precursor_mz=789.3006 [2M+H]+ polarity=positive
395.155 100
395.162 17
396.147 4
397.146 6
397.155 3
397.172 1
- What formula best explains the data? C21H22N4O2S
- Which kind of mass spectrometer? Bruker timsTOF Pro 2
- CE: 20 eV
- Collision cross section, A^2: 282.5
